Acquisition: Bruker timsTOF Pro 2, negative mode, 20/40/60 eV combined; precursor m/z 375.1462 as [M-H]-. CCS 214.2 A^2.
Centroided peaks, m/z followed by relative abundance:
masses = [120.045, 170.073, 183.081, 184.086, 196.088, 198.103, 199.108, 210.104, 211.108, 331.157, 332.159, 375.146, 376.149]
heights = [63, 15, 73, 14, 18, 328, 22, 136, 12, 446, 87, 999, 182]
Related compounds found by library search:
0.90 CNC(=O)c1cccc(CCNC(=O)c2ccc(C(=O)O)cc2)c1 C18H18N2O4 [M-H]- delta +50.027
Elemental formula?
C21H20N4O3
Annotate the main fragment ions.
331.157 C20H19N4O-; 210.104 C13H12N3-; 198.103 C12H12N3-
Identify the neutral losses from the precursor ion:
CO2 (carbon dioxide) to 331.157
Substructures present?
carboxylic acid, amide, benzene ring, piperidine
Give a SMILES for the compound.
O=C(O)c1ccc(C(=O)N2CCC(c3nc(-c4ccccc4)n[nH]3)CC2)cc1
